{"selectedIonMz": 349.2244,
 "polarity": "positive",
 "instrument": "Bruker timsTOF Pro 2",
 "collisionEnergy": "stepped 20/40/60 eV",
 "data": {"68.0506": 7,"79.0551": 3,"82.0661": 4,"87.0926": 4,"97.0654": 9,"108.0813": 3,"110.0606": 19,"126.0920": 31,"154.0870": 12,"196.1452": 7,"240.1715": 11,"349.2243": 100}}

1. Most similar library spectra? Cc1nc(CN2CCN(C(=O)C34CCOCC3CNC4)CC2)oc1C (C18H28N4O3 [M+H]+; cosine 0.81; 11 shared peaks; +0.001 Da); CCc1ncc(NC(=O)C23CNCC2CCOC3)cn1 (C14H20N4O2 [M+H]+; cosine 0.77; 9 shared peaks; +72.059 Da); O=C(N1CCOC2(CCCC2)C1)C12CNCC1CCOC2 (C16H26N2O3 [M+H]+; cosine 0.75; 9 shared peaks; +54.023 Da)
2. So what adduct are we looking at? [M+H]+
3. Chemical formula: C18H28N4O3
4. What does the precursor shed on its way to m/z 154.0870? C10H17N3O
5. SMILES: Cc1noc(C)c1CN1CCN(C(=O)C23CCOCC2CNC3)CC1
